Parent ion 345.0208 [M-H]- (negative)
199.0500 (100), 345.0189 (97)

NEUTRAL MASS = 346.0276
CANDIDATE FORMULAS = C10H11ClF4N4OS (+0.7 ppm), C17H12Cl2N2O2 (+1.4 ppm), C10H16FO8PS (-2.0 ppm), C17H8F2O6 (-2.4 ppm), C8H10F3N4O6P (-2.7 ppm); 69 CHNOPSFCl formulas within 5 ppm
FORMULA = C17H12Cl2N2O2
GROUPS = ketone; benzene ring; aryl chloride
SMILES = Cc1nc2ccccc2nc1OCC(=O)c1ccc(Cl)c(Cl)c1
NAME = 1-(3,4-dichlorophenyl)-2-[(3-methyl-2-quinoxalinyl)oxy]ethanone
INSTRUMENT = Orbitrap ID-X
COLLISION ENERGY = NCE 20%
